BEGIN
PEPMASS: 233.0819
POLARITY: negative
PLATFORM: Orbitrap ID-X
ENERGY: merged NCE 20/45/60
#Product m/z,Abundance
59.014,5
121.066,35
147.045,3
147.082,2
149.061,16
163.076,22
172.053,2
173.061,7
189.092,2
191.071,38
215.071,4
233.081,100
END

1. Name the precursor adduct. [M-H]-
2. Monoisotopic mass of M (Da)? 234.0892
3. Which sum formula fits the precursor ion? C13H13O4-
4. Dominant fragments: 191.071 C11H11O3-; 163.076 C10H11O2-; 121.066 C8H9O-
5. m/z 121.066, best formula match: C8H9O-
6. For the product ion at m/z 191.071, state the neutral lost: C2H2O
7. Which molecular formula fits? C13H14O4
8. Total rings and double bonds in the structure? 7
9. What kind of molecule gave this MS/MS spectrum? Benzenoids / Tetralins
10. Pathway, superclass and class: Polyketides / Naphthalenes
11. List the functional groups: ketone, phenol, alcohol, benzene ring
12. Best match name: GTRI-02
13. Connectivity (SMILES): CC(=O)c1c(O)cc2c(c1C)C(=O)CC(O)C2
